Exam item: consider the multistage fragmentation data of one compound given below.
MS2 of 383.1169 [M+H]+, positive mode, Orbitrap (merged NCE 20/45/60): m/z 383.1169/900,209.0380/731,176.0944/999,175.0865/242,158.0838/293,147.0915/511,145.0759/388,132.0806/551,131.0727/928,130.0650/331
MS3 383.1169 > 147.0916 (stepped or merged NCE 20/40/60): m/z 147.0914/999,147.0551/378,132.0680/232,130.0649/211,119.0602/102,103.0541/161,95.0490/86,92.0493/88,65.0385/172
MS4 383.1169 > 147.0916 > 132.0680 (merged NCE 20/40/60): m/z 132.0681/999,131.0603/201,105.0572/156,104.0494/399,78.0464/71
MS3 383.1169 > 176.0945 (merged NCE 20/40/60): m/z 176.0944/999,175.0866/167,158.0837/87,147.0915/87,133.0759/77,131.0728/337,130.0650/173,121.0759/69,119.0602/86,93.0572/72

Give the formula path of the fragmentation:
C19H19N4O3S+ -(C10H8N2O3S)-> C9H11N2+ -(CH3)-> C8H8N2+
C19H19N4O3S+ -(C9H7N2O2S)-> C10H12N2O+
formula	C19H18N4O3S
smiles	O=C1CCCc2cc(NS(=O)(=O)c3cnn(-c4ccccc4)c3)ccc2N1
